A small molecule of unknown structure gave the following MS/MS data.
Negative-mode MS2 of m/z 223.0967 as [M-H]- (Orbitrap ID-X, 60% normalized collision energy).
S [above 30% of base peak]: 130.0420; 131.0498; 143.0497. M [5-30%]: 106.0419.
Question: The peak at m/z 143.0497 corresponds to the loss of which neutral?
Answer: C2H8O3
Question: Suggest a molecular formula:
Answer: C12H16O4
Question: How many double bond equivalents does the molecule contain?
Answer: 5
Question: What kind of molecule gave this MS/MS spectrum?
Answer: Phenylpropanoids and polyketides / Cinnamyl alcohols
Question: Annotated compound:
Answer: Sordariol
Question: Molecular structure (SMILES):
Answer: CC(O)C(O)C=Cc1cccc(O)c1CO
